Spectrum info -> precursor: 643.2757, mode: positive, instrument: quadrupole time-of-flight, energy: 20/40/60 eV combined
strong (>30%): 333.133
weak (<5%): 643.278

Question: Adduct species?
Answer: [2M+Na]+
Question: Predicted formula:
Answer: C17H18N4O2
Question: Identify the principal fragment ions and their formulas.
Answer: 333.133 C17H18N4NaO2+
Question: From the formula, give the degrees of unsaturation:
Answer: 11
